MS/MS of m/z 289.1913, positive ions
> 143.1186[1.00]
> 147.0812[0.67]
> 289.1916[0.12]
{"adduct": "[M+H]+", "formula": "C17H24N2O2", "fragments": "147.0812 C10H11O+, 143.1186 C7H15N2O+", "smiles": "COc1cccc2c1CCC2NC(=O)NC1CCCCC1", "instrument": "Bruker timsTOF Pro 2", "collision_energy": "20 eV", "ccs": "172.2"}
